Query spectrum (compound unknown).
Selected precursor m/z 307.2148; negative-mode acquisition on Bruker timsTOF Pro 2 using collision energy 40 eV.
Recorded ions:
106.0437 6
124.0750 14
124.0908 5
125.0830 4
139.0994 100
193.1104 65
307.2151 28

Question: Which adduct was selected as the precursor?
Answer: [M-H]-
Question: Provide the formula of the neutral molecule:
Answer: C16H28N4O2
Question: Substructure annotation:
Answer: amide
Question: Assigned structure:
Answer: Cn1nc(C(C)C)nc1NC(=O)C(C)OC1CCCCCC1
